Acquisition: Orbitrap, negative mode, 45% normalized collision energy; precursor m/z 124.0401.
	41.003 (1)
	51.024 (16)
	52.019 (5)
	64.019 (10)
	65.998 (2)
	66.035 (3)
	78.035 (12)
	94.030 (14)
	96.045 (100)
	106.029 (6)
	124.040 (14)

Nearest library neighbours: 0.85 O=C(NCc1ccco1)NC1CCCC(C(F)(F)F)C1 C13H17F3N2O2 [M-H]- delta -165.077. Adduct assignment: [M-H]-. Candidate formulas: C6H7NO2 (-2.4 ppm). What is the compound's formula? C6H7NO2. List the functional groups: alcohol; pyridine. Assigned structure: OCc1ccc(O)cn1. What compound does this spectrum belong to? 6-(hydroxymethyl)pyridin-3-ol. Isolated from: Codonopsis pilosula.
